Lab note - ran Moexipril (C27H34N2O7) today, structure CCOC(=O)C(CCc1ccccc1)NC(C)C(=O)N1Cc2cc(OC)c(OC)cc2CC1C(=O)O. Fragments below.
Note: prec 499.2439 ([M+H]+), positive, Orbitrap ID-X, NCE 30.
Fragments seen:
234.1492   100; 130.0863   12; 160.1122   7; 134.0965   6; 238.1078   4; 236.0921   4; 117.0700   3
